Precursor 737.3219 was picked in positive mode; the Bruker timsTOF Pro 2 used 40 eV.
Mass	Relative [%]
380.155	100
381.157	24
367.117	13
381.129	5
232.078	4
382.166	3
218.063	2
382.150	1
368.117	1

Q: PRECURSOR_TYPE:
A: [2M+Na]+
Q: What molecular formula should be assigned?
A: C20H21F2N3O
Q: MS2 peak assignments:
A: 380.155 C20H21F2N3NaO+
